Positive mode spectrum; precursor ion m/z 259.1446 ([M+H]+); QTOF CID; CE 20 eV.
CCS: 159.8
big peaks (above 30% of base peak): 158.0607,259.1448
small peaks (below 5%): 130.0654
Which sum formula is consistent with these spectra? C15H18N2O2. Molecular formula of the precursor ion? C15H19N2O2+. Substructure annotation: secondary amine, benzene ring, pyridine. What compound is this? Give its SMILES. Oc1nc2ccccc2cc1CNC1CCCOC1. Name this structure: 3-{[(oxan-3-yl)amino]methyl}quinolin-2-ol.
